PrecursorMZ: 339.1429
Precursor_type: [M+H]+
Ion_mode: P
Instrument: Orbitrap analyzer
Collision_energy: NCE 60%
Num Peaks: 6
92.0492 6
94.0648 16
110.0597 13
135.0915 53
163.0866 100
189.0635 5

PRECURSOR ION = C16H18F3N4O+
FORMULA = C16H17F3N4O
RDBE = 9
SMILES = Cc1cccc(N(C)C(=O)Cn2nc(C(F)(F)F)c3c2CCC3)n1
